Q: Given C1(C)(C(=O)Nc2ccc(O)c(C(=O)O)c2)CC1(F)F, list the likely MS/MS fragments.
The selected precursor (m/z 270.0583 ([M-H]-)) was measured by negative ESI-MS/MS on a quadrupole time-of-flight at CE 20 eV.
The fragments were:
TALL, above 30% of base peak	206.0618, 270.0588
MEDIUM, 5-30%	143.0510, 158.0610, 163.0566, 186.0561, 220.0620
